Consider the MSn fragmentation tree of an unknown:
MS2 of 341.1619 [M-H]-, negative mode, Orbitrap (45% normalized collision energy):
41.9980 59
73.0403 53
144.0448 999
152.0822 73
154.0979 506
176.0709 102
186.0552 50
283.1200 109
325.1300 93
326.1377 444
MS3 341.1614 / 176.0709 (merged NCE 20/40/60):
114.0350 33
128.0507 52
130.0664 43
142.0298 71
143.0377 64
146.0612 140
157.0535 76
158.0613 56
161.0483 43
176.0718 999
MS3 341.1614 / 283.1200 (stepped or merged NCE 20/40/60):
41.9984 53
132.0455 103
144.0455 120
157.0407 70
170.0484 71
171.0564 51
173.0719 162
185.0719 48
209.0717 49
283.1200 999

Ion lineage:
C18H21N4O3-, minus C8H11N3O gives C10H10NO2-
C18H21N4O3-, minus C3H6O gives C15H15N4O2-
{"formula": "C18H22N4O3", "smiles": "COc1ccc2[nH]cc(CC(=O)N3CCC4C(C3)NC(=O)N4C)c2c1"}
